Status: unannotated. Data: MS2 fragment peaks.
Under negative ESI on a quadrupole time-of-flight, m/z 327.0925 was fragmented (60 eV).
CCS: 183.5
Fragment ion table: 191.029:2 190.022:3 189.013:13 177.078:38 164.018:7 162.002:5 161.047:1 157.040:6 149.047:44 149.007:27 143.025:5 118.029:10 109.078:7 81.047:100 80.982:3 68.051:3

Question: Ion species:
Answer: [M-H]-
Question: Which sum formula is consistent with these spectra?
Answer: C16H16N4O2S
Question: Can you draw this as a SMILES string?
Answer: O=C(Nc1nc(-c2cccc(O)c2)cs1)c1cc(C)nn1CC
